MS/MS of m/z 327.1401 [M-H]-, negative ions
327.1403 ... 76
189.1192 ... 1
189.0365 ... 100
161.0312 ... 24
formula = C16H20N6S
fragments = 189.0365 C9H7N3S-
smiles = CCCn1c(C)nnc1CSc1nnc(-c2ccc(C)cc2)[nH]1
instrument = Bruker timsTOF Pro 2
collision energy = 20/40/60 eV combined
ccs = 182.5
